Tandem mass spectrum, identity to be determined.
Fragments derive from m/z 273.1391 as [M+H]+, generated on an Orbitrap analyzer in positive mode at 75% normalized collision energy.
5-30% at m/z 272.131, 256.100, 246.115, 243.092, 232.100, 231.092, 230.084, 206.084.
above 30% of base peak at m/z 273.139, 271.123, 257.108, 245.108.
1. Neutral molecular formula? C19H16N2
2. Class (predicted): Organoheterocyclic compounds / Indoles and derivatives
3. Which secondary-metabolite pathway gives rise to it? Alkaloids; Tryptophan alkaloids; Carboline alkaloids
4. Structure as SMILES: c12ccccc1nc1c3cc4c(cn3ccc2-1)CCCC4
5. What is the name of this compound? Sempervirene
6. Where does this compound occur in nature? Gelsemium sempervirens, Gelsemium elegans
